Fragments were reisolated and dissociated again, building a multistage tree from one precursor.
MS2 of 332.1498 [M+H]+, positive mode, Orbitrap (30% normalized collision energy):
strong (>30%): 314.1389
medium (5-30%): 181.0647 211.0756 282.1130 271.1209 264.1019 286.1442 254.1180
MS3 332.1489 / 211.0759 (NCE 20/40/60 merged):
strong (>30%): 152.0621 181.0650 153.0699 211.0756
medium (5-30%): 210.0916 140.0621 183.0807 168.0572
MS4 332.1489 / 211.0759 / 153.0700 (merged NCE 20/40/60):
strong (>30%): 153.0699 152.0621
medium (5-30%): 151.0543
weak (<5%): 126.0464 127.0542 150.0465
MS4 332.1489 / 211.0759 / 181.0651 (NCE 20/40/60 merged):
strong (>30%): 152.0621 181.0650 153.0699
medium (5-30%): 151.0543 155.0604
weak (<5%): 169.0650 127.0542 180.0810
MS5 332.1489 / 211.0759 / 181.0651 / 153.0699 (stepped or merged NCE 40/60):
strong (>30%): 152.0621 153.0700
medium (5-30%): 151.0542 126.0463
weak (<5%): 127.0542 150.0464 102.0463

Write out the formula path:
C18H22NO5+, minus C4H11NO3 gives C14H11O2+, minus C2H2O2 gives C12H9+
C18H22NO5+, minus C4H11NO3 gives C14H11O2+, minus CH2O gives C13H9O+, minus CO gives C12H9+
1. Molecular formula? C18H21NO5
2. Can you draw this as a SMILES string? COC1C=CC23c4cc5c(cc4COC2(O)CN(C)C3C1)OCO5
3. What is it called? Tazettine
